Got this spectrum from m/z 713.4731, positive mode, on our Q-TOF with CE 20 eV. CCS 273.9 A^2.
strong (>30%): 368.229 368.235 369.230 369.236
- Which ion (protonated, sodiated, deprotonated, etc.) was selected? [2M+Na]+
- Neutral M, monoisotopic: 345.2416
- Predicted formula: C20H31N3O2
